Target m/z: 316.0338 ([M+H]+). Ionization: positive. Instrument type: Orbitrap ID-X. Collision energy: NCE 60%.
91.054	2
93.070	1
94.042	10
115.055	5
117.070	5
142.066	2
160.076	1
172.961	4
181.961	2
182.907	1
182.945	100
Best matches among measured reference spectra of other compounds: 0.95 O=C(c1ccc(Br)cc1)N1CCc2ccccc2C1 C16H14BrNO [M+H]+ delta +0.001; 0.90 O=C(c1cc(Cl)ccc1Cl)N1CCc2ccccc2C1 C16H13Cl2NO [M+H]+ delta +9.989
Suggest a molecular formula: C16H14BrNO
Give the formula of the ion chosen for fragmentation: C16H15BrNO+
In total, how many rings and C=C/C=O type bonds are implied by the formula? 10
Which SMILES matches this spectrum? O=C(c1ccccc1Br)N1CCc2ccccc2C1
